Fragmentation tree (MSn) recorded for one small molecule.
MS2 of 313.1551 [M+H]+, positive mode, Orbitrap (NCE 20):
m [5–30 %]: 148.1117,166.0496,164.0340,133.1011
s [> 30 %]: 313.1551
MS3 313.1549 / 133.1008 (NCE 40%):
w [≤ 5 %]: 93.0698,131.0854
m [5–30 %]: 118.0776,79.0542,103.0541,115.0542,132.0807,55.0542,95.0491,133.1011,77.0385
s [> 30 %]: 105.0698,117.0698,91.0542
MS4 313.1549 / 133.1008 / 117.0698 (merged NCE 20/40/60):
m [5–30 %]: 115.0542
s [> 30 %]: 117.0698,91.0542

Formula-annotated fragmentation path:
C18H21N2O3+, minus C8H8N2O3 gives C10H13+, minus CH4 gives C9H9+
formula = C18H20N2O3
smiles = Cc1ncc(C(=O)O)cc1C(=O)NCc1ccc(C(C)C)cc1
